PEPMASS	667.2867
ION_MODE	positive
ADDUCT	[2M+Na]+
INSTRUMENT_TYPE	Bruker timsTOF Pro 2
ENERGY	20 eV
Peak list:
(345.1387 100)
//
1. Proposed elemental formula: C20H19FN2O
